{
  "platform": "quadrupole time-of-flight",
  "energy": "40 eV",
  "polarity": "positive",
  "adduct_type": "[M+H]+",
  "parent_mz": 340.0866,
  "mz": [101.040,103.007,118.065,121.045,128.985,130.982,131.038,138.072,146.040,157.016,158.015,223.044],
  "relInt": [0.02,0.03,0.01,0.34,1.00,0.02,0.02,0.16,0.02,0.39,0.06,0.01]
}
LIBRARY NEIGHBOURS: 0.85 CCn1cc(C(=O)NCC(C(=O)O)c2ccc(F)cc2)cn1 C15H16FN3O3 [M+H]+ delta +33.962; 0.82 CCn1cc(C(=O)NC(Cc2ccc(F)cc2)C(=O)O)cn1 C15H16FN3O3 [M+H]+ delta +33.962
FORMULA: C15H15ClFN3O3
FRAGMENTS: 157.016 C6H6ClN2O+, 128.985 C4H2ClN2O+, 121.045 C8H6F+
GROUPS: carboxylic acid, amide, benzene ring, pyrazole, aryl fluoride, aryl chloride
SMILES: CCn1ncc(Cl)c1C(=O)NCC(C(=O)O)c1ccc(F)cc1
